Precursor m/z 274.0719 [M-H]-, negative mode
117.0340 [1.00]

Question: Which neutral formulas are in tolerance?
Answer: C12H15F2NO2S (+0.1 ppm), C14H13NO5 (-0.7 ppm), C7H19ClN3O4P (-3.6 ppm), C7H18NO8P (+7.9 ppm); 31 CHNOPSFCl formulas within 10 ppm
Question: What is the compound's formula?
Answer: C14H13NO5
Question: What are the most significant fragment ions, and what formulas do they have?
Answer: 117.0340 C8H5O-
Question: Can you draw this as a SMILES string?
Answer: O=C(O)C1COCCN1C(=O)c1cc2ccccc2o1
Question: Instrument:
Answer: Bruker timsTOF Pro 2
Question: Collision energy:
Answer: 40 eV
Question: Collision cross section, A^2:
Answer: 234.2
